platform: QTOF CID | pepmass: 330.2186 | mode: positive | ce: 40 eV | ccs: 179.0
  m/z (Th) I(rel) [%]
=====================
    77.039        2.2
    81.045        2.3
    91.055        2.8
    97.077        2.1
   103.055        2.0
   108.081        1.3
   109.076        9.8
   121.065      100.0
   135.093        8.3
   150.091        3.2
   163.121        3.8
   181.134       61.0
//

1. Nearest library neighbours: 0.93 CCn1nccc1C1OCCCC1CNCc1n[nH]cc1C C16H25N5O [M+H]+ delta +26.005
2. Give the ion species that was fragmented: [M+H]+
3. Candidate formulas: C14H30F3N3S (+0.2 ppm), C17H32NO3P (-2.0 ppm), C19H27N3O2 (+3.0 ppm), C16H31N3O2S (-7.2 ppm); 19 CHNOPSFCl formulas within 10 ppm
4. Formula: C19H27N3O2
5. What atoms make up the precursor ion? C19H28N3O2+
6. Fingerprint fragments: 91.055 = benzyl/tropylium; 77.039 = phenyl
7. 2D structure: CCn1cc(C2OCCCC2CNCc2cccc(CO)c2)cn1
